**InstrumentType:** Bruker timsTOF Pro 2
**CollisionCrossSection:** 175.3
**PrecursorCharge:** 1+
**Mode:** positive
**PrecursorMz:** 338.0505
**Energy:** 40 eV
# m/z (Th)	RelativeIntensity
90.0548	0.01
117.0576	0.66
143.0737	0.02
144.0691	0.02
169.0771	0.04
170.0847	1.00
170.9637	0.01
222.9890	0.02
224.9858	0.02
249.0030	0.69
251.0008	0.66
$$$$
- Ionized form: [M+H]+
- Suggest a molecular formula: C14H16BrN3O2
- Resolved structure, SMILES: COCC(=O)NC(C)c1nc(-c2ccc(Br)cc2)c[nH]1
